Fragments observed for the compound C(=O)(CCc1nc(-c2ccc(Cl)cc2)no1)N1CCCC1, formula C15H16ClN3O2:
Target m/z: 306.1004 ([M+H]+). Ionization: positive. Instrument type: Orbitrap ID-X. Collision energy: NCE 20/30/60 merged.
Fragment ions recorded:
<Mz>55.018 55.054 70.065 72.080 84.044 98.060 100.039 112.039 126.091 154.086 207.032 306.100</Mz>
<RelativeIntensity>3 10 4 7 6 25 11 3 26 100 3 20</RelativeIntensity>
